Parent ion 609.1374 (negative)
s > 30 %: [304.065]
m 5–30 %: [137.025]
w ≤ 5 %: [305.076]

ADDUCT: [2M-H]-
NEUTRAL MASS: 305.0722
FORMULA: C15H15NO4S
SMILES: Cc1cscc1C(=O)NCCOc1ccc(C(=O)O)cc1
NAME: 4-{2-[(4-methylthiophen-3-yl)formamido]ethoxy}benzoic acid
INSTRUMENT: Bruker timsTOF Pro 2
COLLISION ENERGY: 20 eV
CCS: 241.7
